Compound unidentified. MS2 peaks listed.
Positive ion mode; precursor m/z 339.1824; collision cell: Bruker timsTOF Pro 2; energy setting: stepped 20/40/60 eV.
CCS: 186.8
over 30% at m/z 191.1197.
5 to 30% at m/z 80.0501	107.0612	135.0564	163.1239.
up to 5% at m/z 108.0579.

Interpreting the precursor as [M+H]+ gives M = 339.1824 - 1.0073, i.e. 338.1751 Da.
38 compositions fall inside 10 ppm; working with C19H22N4O2 (+2.5 ppm; RDBE 11).
Working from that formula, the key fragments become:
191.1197 C11H15N2O+, loss of C8H8N2O
163.1239 C10H15N2+, loss of C9H8N2O2
135.0564 C7H7N2O+, loss of C12H16N2O
107.0612 C6H7N2+, loss of C13H16N2O2
Putative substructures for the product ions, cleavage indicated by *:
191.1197 *C(=O)c1cnn(CC(C)C)c1C1CC1
163.1239 *c1cnn(CC(C)C)c1C1CC1
135.0564 *C(=O)c1cnn(*)c1C1CC1
107.0612 *c1cnn(*)c1C1CC1
So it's CC(C)Cn1ncc(C(=O)NCc2nc3ccccc3o2)c1C1CC1, which fits C19H22N4O2.
